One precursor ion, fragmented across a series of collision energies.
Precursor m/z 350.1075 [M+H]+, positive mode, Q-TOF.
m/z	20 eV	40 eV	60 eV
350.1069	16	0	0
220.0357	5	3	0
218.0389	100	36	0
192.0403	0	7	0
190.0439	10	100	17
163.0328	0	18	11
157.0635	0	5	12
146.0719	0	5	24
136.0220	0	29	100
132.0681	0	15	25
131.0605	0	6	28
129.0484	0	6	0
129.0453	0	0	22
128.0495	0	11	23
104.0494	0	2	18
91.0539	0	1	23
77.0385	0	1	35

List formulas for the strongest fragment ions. 190.0439 C9H8N3S+; 163.0328 C8H7N2S+; 146.0719 C8H8N3+; 132.0681 C8H8N2+; 131.0605 C8H7N2+; 129.0453 C8H5N2+; 91.0539 C7H7+; 77.0385 C6H5+
What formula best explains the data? C18H15N5OS
Compound: 3-(4-methylphenyl)-5-{[(4-phenyl-4H-1,2,4-triazol-3-yl)sulfanyl]methyl}-1,2,4-oxadiazole
SMILES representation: Cc1ccc(-c2noc(CSc3nncn3-c3ccccc3)n2)cc1
